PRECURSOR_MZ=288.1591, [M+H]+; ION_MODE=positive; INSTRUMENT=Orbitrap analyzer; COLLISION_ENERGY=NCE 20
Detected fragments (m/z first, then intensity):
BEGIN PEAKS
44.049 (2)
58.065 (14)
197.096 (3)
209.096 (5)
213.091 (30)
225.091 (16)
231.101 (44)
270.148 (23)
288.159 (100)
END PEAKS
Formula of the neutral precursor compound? C17H21NO3. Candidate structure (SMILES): C1C(O)C=CC23CCN(C)Cc4ccc(OC)c(c42)OC13. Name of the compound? galanthamine.
